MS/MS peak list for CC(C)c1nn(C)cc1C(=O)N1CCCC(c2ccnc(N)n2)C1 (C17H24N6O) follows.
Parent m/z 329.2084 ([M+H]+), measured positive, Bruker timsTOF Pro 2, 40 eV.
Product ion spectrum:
>30%: 151.087 [C8H11N2O+]. 5-30%: 123.056 123.093 [C7H11N2+] 133.077 [C8H9N2+]. <5%: 95.062.
